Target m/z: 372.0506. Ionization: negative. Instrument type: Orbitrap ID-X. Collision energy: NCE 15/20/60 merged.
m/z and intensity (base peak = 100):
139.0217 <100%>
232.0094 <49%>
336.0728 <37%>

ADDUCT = [M+Cl]-
NEUTRAL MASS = 337.0806
FORMULA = C16H19NO3S2
FRAGMENTS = 336.0728 C16H18NO3S2-, 139.0217 C7H7OS-
GROUPS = ketone; sulfonamide; benzene ring; thiophene
SMILES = c1(CCS(=O)(=O)NCCc2ccc(C(C)=O)s2)ccccc1
